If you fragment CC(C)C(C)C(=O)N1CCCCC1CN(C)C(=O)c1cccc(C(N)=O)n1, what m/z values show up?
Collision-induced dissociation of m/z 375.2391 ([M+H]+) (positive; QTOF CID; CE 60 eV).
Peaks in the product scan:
# s [above 30% of base peak]
121.040 [C6H5N2O+],196.170 [C12H22NO+],259.156 [C14H19N4O+]
# m [5-30%]
81.070 [C6H9+],98.097 [C6H12N+],104.014 [C6H2NO+],149.035 [C7H5N2O2+],246.124 [C13H16N3O2+]
CCS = 184.9
